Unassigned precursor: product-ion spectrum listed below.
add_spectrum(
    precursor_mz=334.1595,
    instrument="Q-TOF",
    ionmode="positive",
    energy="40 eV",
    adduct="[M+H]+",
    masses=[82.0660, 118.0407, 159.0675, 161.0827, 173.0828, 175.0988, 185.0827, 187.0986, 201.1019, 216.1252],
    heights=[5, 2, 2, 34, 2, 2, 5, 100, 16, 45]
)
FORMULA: C15H17F2N7
SMILES: Cc1cc(C#N)nc(N2CCN(Cc3nccn3C(F)F)CC2)n1
